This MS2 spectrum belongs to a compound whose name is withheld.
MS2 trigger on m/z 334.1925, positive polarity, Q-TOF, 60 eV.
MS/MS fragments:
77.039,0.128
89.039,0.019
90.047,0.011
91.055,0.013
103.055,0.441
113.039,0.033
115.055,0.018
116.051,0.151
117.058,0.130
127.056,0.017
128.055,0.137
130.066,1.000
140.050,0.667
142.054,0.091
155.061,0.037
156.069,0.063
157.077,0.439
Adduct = [M+H]+
Formula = C21H23N3O
Smiles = c1ccc(-c2n[nH]cc2CNCC2CCOC2c2ccccc2)cc1
